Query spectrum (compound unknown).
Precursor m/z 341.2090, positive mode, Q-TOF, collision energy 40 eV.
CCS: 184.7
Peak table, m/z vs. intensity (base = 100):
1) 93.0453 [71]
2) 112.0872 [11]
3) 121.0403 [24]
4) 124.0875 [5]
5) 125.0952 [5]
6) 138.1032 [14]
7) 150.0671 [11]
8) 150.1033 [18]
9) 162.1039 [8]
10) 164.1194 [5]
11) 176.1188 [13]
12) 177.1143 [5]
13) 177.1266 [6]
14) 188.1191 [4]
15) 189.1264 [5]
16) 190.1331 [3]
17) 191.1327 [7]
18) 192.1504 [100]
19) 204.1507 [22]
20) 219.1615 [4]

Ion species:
[M+H]+
Neutral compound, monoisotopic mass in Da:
340.2012
Give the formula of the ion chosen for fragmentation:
C18H25N6O+
Which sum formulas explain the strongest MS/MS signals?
204.1507 C12H18N3+; 192.1504 C11H18N3+; 150.1033 C8H12N3+; 121.0403 C6H5N2O+; 93.0453 C5H5N2+
m/z 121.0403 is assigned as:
C6H5N2O+
m/z 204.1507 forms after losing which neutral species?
C6H7N3O
So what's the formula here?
C18H24N6O
Equivalents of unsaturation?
10
List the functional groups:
amide; pyrrolidine
What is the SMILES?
Cc1cnc(C(=O)N2CC(c3nc(C(C)C)n[nH]3)C(C3CC3)C2)cn1
